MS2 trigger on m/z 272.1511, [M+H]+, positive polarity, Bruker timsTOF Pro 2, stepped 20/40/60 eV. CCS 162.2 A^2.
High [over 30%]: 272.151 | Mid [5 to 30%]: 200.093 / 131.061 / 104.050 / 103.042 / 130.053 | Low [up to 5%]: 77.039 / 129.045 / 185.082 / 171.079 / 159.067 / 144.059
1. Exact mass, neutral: 271.1433
2. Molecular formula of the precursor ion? C14H18N5O+
3. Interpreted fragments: 200.093 C10H10N5+; 185.082 C10H9N4+; 77.039 C6H5+
4. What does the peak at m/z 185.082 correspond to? C10H9N4+
5. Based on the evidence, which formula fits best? C14H17N5O
6. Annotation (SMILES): c1(NC(C)CCO)nn2c(C)nnc2c2ccccc12
